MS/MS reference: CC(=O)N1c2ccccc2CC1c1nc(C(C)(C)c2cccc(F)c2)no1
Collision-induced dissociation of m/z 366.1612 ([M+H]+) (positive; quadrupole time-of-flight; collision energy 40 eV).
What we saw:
Mass	118.0659	109.0456	137.0768	162.0725	91.0549	179.0989
Int.	100	29	21	5	4	3
assignment	-	C7H6F+	C9H10F+	-	-	C10H12FN2+
